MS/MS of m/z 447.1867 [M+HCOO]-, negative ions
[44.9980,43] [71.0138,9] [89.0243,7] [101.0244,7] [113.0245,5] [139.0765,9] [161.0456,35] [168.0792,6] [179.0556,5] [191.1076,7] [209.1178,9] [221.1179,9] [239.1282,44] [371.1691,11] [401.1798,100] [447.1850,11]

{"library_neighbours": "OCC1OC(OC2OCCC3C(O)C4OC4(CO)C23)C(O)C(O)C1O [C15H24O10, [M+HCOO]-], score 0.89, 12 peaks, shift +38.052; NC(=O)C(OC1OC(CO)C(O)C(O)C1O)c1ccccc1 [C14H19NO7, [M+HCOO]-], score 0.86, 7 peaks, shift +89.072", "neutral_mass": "402.1890", "formula": "C19H30O9", "neutral_losses": "CH2O2 (formic acid from the adduct) to 401.1798", "smiles": "C1(OC(C)C=CC2(O)C3(C)COC2(C)CC(=O)C3)OC(CO)C(O)C(O)C1O", "name": "Spionoside B", "reported_from": "Capparis spinosa, Capparis flavicans", "instrument": "Orbitrap ID-X", "collision_energy": "20% (normalized)"}
